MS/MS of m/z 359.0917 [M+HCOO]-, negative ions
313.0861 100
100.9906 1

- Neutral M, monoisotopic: 314.0934
- Deduce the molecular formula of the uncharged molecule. C16H15ClN4O
- For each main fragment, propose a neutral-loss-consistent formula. 313.0861 C16H14ClN4O-
- Connectivity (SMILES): O=C(c1cc2ccccc2[nH]1)N1CC(Cn2cc(Cl)cn2)C1
- Title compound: 2-{3-[(4-chloro-1H-pyrazol-1-yl)methyl]azetidine-1-carbonyl}-1H-indole
- Which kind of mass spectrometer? Orbitrap ID-X
- Energy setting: NCE 20
